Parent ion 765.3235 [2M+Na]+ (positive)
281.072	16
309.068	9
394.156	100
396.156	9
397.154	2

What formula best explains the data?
C20H25N3O2S
Which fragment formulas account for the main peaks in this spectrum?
281.072 C14H14N2NaOS+
Identify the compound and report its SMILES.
Cc1nc(C(=O)NC(Cc2ccccc2)C(=O)N2CCCCC2)c(C)s1
Instrument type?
Bruker timsTOF Pro 2
Energy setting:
20/40/60 eV combined
Collision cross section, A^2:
276.4
